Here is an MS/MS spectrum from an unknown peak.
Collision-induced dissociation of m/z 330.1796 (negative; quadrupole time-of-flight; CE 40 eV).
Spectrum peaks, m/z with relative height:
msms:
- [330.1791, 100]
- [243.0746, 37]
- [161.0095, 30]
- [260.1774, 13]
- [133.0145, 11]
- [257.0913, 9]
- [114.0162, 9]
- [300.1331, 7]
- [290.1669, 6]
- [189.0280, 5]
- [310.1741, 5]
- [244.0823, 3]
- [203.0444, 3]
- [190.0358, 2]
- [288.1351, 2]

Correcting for [M-H]-, the parent compound comes out at 330.1796 + 1.0073 = 331.1869 Da.
23 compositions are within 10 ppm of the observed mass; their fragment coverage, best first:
C16H24F3N3O -0.8 ppm, 66%
C14H21N9O -0.1 ppm, 47%
C10H26FN5O6 +0.5 ppm, 44%
C14H29N5S2 +1.3 ppm, 44%
Note: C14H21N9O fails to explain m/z 161.0095, but C16H24F3N3O accounts for it as C6H2F3NO-.
Note: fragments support C16H24F3N3O best. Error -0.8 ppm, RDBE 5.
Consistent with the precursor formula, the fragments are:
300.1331 C14H17F3N3O-, loss of C2H6
290.1669 C16H21FN3O-, loss of F2H2
260.1774 C15H22N3O-, loss of CHF3
257.0913 C12H12F3N2O-, loss of C4H11N
243.0746 C11H10F3N2O-, loss of C5H13N
189.0280 C7H4F3N2O-, loss of C9H19N
161.0095 C6H2F3NO-, loss of C10H21N2
133.0145 C5H2F3N-, loss of C11H21N2O
114.0162 C5H2F2N-, loss of C11H21FN2O
Likely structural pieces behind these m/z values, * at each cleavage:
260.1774 *c1cc(C(=O)N2CCC(CN(C)C(C)C)CC2)c[nH]1
257.0913 *CC1CCN(C(=O)c2c[nH]c(C(F)(F)F)c2)CC1
243.0746 *C1CCN(C(=O)c2c[nH]c(C(F)(F)F)c2)CC1
161.0095 *C(=O)c1c[nH]c(C(F)(F)F)c1
Final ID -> CC(C)N(C)CC1CCN(C(=O)c2c[nH]c(C(F)(F)F)c2)CC1 | C16H24F3N3O
